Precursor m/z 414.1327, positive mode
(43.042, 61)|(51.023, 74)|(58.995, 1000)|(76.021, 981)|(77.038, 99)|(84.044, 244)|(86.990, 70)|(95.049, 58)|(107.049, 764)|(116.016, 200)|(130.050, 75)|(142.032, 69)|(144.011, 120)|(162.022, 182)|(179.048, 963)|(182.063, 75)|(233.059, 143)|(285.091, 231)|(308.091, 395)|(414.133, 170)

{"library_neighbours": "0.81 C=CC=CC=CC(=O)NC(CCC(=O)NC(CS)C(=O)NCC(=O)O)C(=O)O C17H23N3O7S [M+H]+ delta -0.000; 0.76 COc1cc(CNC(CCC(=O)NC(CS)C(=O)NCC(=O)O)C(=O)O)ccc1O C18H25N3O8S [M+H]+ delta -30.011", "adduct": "[M+H]+", "candidate_formulas": "C20H20ClN5O3 (-0.1 ppm), C17H23N3O7S (-0.6 ppm), C18H24FN3O3S2 (+2.7 ppm), C17H21ClFN5O4 (-2.9 ppm); 88 CHNOPSFCl formulas within 5 ppm", "formula": "C17H23N3O7S", "fragments": "308.091 C10H18N3O6S+; 285.091 C12H17N2O4S+; 179.048 C5H11N2O3S+; 162.022 C5H8NO3S+; 116.016 C4H6NOS+; 107.049 C7H7O+; 84.044 C4H6NO+; 58.995 C2H3S+", "class": "Organic acids and derivatives > Carboxylic acids and derivatives", "groups": "carboxylic acid, amide, phenol, primary amine, thioether, benzene ring", "smiles": "NC(CCC(=O)NC(CSCc1ccc(O)cc1)C(=O)NCC(=O)O)C(=O)O", "name": "S-(4-Hydroxybenzyl)glutathione", "reported_from": "Gastrodia elata", "instrument": "Orbitrap ID-X, MSn scans merged into one pseudo-MS2", "collision_energy": "stepped or merged NCE 15/20/40/60"}
